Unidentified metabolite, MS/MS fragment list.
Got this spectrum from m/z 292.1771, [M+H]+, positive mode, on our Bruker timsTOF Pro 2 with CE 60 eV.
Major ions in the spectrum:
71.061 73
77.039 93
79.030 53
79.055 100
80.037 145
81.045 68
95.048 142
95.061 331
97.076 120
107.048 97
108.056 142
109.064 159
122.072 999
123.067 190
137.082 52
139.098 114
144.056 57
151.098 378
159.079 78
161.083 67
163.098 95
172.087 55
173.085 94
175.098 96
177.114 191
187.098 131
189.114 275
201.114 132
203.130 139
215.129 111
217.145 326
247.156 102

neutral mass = 291.1695
precursor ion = C14H22N5O2+
fragments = 217.145 C12H17N4+; 189.114 C10H13N4+; 177.114 C9H13N4+; 151.098 C7H11N4+; 123.067 C5H7N4+; 122.072 C6H8N3+; 109.064 C7H9O+; 95.061 C5H7N2+
formula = C14H21N5O2
groups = amide, pyrrolidine, pyrimidine
smiles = CN(C)c1nccc(N2CC3COCCC3(C(N)=O)C2)n1
